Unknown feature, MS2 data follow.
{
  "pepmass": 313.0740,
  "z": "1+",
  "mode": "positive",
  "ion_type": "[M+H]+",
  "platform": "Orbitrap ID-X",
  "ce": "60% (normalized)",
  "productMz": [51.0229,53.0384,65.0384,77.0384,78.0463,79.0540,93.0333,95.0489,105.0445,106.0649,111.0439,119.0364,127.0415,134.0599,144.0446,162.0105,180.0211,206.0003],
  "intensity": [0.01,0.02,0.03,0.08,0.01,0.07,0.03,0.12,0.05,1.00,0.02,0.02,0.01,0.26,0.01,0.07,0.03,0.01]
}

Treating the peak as [M+H]+ leaves a neutral of 313.0740 - 1.0073 = 312.0667 Da.
Taking C17H13ClN2O2 from the 35 candidates at 5 ppm (+0.5 ppm error, RDBE 12).
Sub-formulas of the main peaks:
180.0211 C9H7ClNO+, loss of C8H7NO
162.0105 C9H5ClN+, loss of C8H9NO2
134.0599 C8H8NO+, loss of C9H6ClNO
106.0649 C7H8N+, loss of C10H6ClNO2
79.0540 C6H7+, loss of C11H7ClN2O2
77.0384 C6H5+, loss of C11H9ClN2O2; phenyl
Annotation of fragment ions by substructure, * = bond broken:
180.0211 *Oc1ccc(Cl)c2cccnc12
162.0105 *c1ccc(Cl)c2cccnc12
134.0599 *C(=O)N(C)c1ccccc1
106.0649 *N(C)c1ccccc1
Structure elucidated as CN(C(=O)Oc1ccc(Cl)c2cccnc12)c1ccccc1; its formula is C17H13ClN2O2.
